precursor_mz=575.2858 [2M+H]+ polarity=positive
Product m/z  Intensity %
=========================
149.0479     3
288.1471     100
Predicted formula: C14H17N5O2
Annotate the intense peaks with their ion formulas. 288.1471 C14H18N5O2+
Rings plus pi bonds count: 9
Annotation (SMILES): n1c(-c2cnccn2)noc1C(=O)NCC1(C)CCCC1
Instrument: Bruker timsTOF Pro 2
CE: 20 eV
Collision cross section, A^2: 254.7
